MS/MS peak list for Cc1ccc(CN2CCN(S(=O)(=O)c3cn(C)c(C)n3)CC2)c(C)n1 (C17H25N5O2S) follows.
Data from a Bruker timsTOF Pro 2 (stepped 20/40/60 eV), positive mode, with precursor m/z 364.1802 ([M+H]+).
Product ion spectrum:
LARGE, above 30% of base peak	120.082 [C8H10N+], 364.181 [C17H26N5O2S+]
MEDIUM, 5-30%	122.097 [C8H12N+], 245.107, 77.040 [C6H5+]
SMALL, below 5%	107.074 [C7H9N+], 161.039, 93.071
CCS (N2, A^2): 185.7
